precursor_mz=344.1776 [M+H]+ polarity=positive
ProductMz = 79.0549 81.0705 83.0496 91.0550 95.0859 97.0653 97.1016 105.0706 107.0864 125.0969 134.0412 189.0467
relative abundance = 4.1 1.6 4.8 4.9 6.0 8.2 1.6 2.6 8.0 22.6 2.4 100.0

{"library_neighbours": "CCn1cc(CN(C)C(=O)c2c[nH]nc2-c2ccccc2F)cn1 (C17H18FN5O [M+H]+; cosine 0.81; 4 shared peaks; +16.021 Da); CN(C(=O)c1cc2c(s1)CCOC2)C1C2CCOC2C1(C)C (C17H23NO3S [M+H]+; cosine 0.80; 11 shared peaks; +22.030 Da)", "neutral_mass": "343.1696", "candidate_formulas": "C19H22FN3O2 (+2.1 ppm), C14H23ClFN7 (+4.6 ppm), C9H26FN9S2 (-9.7 ppm); 46 CHNOPSFCl formulas within 10 ppm", "formula": "C19H22FN3O2", "fragments": "189.0467 C10H6FN2O+; 125.0969 C8H13O+; 97.0653 C6H9O+; 95.0859 C7H11+; 83.0496 C5H7O+", "rdbe": "10", "groups": "amide, benzene ring, pyrazole, aryl fluoride", "smiles": "CN(C(=O)c1ccn(-c2ccc(F)cc2)n1)C1C2CCOC2C1(C)C", "name": "N-{7,7-dimethyl-2-oxabicyclo[3.2.0]heptan-6-yl}-1-(4-fluorophenyl)-N-methyl-1H-pyrazole-3-carboxamide", "instrument": "Bruker timsTOF Pro 2", "collision_energy": "40 eV", "ccs": "183.6"}
